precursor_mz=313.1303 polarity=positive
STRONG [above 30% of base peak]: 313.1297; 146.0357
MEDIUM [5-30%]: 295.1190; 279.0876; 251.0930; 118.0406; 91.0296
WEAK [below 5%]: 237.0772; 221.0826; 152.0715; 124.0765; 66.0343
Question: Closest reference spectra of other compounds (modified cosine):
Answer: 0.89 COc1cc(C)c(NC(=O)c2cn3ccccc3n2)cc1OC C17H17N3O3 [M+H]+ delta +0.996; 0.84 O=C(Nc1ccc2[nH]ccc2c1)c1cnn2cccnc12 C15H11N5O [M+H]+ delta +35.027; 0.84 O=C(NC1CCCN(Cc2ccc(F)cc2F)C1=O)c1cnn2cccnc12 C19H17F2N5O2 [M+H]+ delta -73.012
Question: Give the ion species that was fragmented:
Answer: [M+H]+
Question: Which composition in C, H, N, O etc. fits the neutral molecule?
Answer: C16H16N4O3
Question: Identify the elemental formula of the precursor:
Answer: C16H17N4O3+
Question: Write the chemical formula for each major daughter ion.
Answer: 295.1190 C16H15N4O2+, 279.0876 C15H11N4O2+, 251.0930 C14H11N4O+, 146.0357 C7H4N3O+, 118.0406 C6H4N3+
Question: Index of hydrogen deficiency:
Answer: 11
Question: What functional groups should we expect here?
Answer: amide; methoxy; benzene ring; imidazole; pyrimidine
Question: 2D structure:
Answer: COc1cc(C)c(NC(=O)c2cn3cccnc3n2)cc1OC
Question: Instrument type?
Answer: Bruker timsTOF Pro 2
Question: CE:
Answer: 20/40/60 eV combined
Question: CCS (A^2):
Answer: 173.8
